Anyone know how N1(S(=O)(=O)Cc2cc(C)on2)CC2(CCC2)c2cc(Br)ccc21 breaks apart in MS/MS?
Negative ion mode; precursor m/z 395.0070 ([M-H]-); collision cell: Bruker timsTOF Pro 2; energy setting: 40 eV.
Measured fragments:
236.0076 (100), 207.9751 (55), 78.9192 (38), 208.0251 (6), 94.0302 (5), 208.9834 (5)
